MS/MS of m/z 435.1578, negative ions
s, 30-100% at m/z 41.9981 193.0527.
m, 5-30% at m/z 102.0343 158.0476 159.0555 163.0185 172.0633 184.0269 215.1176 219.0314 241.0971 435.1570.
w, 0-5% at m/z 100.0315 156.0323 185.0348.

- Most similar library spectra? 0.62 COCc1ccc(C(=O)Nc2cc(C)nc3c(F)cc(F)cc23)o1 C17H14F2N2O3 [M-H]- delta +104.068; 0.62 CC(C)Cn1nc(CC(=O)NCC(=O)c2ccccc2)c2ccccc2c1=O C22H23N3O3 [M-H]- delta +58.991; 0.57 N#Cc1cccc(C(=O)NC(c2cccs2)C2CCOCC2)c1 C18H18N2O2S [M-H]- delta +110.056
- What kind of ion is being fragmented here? [M-H]-
- What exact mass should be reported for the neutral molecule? 436.1666
- Determine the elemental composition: C24H25ClN4O2
- Formula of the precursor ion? C24H24ClN4O2-
- Fragment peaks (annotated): 241.0971 C14H13N2O2-; 215.1176 C13H15N2O-; 159.0555 C9H7N2O-; 41.9981 CNO-
- Class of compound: Organoheterocyclic compounds > Diazanaphthalenes > Benzodiazines
- Canonical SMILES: CC(C)Cn1nc(CC(=O)NCCc2c[nH]c3ccc(Cl)cc23)c2ccccc2c1=O
- Instrument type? Orbitrap ID-X, MSn scans merged into one pseudo-MS2
- Which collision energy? merged NCE 20/30/40/60
